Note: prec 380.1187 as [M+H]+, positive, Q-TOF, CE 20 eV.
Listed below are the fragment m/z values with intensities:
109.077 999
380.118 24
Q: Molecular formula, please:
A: C19H17N5O2S
Q: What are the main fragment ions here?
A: 109.077 C6H9N2+
Q: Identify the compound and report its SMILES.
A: n1cc(CCOC(=O)c2csc(-c3cnn(-c4ccccc4)c3)n2)cn1C
Q: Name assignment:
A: 2-(1-methyl-1H-pyrazol-4-yl)ethyl 2-(1-phenyl-1H-pyrazol-4-yl)-1,3-thiazole-4-carboxylate
